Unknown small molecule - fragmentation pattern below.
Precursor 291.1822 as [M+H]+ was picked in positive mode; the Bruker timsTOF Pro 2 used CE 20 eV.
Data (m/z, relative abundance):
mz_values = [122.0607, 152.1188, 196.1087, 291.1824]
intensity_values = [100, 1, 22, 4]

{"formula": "C15H22N4O2", "groups": "amide, urea, piperidine", "smiles": "Cc1ccn(C)c1C(=O)N1CCC(N2CCNC2=O)CC1"}
